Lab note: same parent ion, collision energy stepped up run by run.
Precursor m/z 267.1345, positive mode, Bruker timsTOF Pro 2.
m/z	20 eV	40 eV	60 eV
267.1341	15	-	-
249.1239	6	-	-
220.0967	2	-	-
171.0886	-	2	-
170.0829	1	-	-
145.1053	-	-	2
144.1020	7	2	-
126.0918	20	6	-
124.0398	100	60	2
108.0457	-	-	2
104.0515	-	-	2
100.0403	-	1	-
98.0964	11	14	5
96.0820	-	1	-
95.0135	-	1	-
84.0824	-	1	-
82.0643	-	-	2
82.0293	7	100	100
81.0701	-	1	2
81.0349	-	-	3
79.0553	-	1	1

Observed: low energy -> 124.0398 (C6H6NO2+) base peak; high energy -> 82.0293 (C4H4NO+) base peak.
- What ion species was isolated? [M+H]+
- Give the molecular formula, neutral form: C13H18N2O4
- Library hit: 1-(3,5-dimethyl-1,2-oxazole-4-carbonyl)-6-methylpiperidine-3-carboxylic acid
- Connectivity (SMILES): Cc1noc(C)c1C(=O)N1CC(C(=O)O)CCC1C
